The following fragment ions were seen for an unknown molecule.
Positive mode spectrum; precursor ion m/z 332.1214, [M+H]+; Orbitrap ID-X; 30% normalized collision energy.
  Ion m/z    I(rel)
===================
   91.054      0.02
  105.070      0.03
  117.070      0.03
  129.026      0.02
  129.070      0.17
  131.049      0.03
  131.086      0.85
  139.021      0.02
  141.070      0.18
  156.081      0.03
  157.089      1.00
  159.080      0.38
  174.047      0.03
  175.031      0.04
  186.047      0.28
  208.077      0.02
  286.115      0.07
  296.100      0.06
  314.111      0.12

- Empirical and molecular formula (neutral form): C17H15F2N3O2
- Identify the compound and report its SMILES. O=C(c1cc(C(F)F)ncn1)N1CCC2(C1)OCc1ccccc12
